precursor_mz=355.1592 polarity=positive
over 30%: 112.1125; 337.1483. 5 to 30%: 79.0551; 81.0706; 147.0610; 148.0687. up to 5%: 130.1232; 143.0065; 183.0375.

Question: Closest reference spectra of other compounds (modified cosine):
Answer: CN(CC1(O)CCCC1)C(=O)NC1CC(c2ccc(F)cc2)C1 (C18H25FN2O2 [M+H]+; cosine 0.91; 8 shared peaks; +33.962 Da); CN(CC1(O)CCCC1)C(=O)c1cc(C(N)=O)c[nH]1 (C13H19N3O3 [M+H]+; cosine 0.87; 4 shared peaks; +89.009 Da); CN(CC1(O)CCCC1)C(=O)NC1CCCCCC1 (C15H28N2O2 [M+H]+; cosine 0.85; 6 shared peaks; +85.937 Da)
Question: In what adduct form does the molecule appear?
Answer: [M+H]+
Question: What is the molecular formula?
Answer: C18H24ClFN2O2
Question: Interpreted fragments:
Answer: 337.1483 C18H23ClFN2O+; 148.0687 C10H9F+; 147.0610 C10H8F+; 143.0065 C7H5ClF+; 130.1232 C7H16NO+; 112.1125 C7H14N+; 81.0706 C6H9+
Question: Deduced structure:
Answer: CN(CC1(O)CCCC1)C(=O)NC1CC(c2ccc(F)c(Cl)c2)C1
Question: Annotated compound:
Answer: 3-[3-(3-chloro-4-fluorophenyl)cyclobutyl]-1-[(1-hydroxycyclopentyl)methyl]-1-methylurea
Question: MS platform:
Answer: Bruker timsTOF Pro 2
Question: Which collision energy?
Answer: 20/40/60 eV combined
Question: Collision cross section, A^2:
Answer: 194.8
